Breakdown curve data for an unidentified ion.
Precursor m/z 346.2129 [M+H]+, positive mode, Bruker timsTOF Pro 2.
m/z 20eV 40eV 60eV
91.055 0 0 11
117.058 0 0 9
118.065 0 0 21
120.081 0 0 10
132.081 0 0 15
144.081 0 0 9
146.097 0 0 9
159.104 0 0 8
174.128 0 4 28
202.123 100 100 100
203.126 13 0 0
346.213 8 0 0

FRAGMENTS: 202.123 C13H16NO+; 174.128 C12H16N+; 132.081 C9H10N+; 120.081 C8H10N+; 118.065 C8H8N+
FORMULA: C19H27N3O3
SMILES: COCC(=O)NC1CN(C(=O)c2ccc(N3CCCCCC3)cc2)C1
